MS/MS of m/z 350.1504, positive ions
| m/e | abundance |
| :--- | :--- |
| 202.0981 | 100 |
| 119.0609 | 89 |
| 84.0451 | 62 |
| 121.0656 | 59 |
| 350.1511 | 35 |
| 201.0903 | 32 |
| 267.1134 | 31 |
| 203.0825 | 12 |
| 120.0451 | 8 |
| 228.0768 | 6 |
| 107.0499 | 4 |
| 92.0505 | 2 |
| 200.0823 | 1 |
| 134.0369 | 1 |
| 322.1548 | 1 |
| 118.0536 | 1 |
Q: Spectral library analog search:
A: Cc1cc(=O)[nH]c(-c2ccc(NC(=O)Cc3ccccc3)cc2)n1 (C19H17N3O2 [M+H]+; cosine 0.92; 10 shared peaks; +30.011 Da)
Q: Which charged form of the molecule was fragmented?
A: [M+H]+
Q: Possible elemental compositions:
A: C9H24FN5O6S (0.0 ppm), C20H19N3O3 (+1.4 ppm), C14H24ClN3O5 (+7.7 ppm), C18H18F3N3O (+8.4 ppm); 64 CHNOPSFCl formulas within 10 ppm
Q: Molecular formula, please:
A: C20H19N3O3
Q: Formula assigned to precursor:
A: C20H20N3O3+
Q: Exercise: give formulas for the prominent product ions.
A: 202.0981 C11H12N3O+, 121.0656 C8H9O+, 120.0451 C7H6NO+
Q: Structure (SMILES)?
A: COc1ccc(CC(=O)Nc2ccc(-c3nc(C)cc(=O)[nH]3)cc2)cc1
Q: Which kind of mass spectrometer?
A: Bruker timsTOF Pro 2
Q: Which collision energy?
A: 40 eV
Q: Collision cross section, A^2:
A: 195.4
